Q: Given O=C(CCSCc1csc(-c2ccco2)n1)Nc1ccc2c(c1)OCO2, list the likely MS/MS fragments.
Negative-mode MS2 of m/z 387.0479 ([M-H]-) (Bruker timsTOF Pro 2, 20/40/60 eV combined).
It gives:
107.038=3
124.994=4
134.025=5
136.040=2
150.002=11
161.048=6
162.056=5
190.032=12
190.051=58
195.989=100
250.001=7
387.048=5
CCS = 196.4
